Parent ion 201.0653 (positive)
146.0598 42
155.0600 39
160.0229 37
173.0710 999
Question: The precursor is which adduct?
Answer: [M+H-H2O]+
Question: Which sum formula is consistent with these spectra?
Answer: C11H10N2O3
Question: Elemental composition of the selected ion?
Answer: C11H9N2O2+
Question: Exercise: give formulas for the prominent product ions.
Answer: 173.0710 C10H9N2O+, 155.0600 C10H7N2+
Question: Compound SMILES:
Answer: Cc1nn(CC(=O)O)c(=O)c2ccccc12
Question: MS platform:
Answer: Orbitrap ID-X
Question: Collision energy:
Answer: NCE 30
